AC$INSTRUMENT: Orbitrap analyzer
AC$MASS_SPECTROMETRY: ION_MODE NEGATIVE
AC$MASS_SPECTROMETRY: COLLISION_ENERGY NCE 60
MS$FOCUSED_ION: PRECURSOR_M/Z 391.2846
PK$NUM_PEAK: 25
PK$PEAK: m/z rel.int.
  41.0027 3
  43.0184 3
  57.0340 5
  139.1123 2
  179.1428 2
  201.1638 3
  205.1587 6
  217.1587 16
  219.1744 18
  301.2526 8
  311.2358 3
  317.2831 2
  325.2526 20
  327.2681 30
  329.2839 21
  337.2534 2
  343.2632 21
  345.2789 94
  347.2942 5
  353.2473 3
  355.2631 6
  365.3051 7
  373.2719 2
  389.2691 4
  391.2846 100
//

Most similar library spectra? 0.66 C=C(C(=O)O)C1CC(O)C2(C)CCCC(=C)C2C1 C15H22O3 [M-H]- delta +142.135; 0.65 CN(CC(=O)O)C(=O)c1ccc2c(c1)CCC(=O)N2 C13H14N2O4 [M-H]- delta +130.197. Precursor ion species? [M-H]-. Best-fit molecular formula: C24H40O4. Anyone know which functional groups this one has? carboxylic acid; alcohol; steroid-type tetracycle. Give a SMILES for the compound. C(=O)(O)CCC(C)C1CCC2C3C(O)CC4CCCCC4(C)C3CC(O)C12C. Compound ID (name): Isodeoxycholic acid.
